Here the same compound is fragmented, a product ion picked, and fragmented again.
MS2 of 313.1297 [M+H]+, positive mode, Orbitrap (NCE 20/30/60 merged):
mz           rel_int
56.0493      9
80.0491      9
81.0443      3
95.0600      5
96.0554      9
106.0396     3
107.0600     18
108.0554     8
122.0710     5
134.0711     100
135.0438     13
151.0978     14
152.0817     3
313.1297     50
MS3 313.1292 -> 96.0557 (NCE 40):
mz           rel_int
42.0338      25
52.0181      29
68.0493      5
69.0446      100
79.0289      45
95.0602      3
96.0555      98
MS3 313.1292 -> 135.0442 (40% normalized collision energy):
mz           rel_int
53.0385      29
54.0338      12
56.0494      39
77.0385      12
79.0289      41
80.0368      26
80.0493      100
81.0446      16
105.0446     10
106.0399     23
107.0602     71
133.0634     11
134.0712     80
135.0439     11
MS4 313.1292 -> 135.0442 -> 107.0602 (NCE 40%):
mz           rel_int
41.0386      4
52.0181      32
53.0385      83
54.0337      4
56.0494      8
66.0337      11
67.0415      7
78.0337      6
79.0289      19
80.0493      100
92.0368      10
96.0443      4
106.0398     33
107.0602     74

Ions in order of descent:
C16H17N4O3+ -(C12H11NO3)-> C4H6N3+
C16H17N4O3+ -(C8H10N4O)-> C8H7O2+
- What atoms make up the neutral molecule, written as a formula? C16H16N4O3
- 2D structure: C1C(Nc2ccncn2)CN1C(=O)Cc1ccc2c(c1)OCO2
